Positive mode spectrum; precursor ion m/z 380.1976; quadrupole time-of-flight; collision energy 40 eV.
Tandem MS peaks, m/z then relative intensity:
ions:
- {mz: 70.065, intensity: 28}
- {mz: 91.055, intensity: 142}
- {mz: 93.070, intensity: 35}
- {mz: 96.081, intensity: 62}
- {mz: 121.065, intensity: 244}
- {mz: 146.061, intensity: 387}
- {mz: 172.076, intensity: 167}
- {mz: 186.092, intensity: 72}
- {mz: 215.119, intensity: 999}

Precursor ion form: [M+H]+
Exercise: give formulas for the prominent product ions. 215.119 C13H15N2O+, 172.076 C11H10NO+, 146.061 C9H8NO+, 121.065 C8H9O+, 91.055 C7H7+
Give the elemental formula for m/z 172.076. C11H10NO+
Do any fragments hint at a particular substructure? 91.055 = benzyl/tropylium
Neutral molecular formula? C22H25N3O3
Proposed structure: COc1ccccc1CNC(=O)CN1CCCC(c2nc3ccccc3o2)C1
Identify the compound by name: 2-[3-(1,3-benzoxazol-2-yl)piperidin-1-yl]-N-[(2-methoxyphenyl)methyl]acetamide
